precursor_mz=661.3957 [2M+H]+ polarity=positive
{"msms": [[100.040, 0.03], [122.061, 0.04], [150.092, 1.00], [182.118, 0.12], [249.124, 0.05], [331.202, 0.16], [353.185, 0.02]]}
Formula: C19H26N2O3
Smiles: CCOc1ccc(N2CC(C(=O)NC3CCCCC3)CC2=O)cc1
Instrument: Bruker timsTOF Pro 2
Collision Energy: 60 eV
Ccs: 266.8
